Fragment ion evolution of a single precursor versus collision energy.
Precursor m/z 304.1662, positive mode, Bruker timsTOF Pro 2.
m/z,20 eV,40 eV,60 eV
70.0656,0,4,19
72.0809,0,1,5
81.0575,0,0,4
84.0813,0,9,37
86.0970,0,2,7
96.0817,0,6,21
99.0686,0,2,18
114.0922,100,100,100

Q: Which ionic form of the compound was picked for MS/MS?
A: [M+H]+
Q: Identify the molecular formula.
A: C16H21N3O3
Q: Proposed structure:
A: c1(-c2ccc(C)c(OC)c2)noc(CN2CCOC(C)C2)n1
